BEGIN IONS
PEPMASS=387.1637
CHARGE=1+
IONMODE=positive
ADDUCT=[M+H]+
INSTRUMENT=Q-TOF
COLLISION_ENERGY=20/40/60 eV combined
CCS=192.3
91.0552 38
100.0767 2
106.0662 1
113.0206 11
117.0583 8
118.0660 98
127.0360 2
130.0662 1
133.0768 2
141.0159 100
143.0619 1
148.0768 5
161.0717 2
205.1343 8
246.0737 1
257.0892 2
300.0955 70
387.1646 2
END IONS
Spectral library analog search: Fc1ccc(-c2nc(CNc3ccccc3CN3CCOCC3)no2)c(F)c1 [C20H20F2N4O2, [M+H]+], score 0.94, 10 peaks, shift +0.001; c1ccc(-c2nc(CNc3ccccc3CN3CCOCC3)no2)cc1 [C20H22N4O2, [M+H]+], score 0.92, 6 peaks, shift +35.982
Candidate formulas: C18H25F2N2O3P (-1.7 ppm), C20H20F2N4O2 (+2.6 ppm), C22H26O4S (+3.2 ppm), C12H19F5N8O (-9.8 ppm); 109 CHNOPSFCl formulas within 10 ppm
What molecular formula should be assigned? C20H20F2N4O2
Which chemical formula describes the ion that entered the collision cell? C20H21F2N4O2+
Elucidated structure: CCN(Cc1ccccc1NCc1noc(-c2ccc(F)cc2F)n1)C(C)=O
